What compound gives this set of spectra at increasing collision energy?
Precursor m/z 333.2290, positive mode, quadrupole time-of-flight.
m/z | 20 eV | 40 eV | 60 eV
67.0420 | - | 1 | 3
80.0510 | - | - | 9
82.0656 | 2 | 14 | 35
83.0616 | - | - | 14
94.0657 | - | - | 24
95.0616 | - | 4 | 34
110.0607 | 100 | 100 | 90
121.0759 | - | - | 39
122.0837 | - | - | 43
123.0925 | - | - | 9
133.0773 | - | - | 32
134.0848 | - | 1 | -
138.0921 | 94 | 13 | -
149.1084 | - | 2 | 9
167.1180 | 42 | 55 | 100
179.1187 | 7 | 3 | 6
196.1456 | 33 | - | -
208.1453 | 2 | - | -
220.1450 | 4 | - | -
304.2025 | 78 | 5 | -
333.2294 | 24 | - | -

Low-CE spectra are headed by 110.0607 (C6H8NO+); high-CE spectra are headed by 167.1180 (C9H15N2O+).
Adduct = [M+H]+
Fragments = 304.2025 C17H26N3O2+; 196.1456 C10H18N3O+; 167.1180 C9H15N2O+; 138.0921 C8H12NO+; 133.0773 C8H9N2+; 122.0837 C7H10N2+; 121.0759 C7H9N2+; 110.0607 C6H8NO+
Formula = C18H28N4O2
Smiles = CCc1noc(CC)c1CNCC1CCCOC1c1ccnn1C
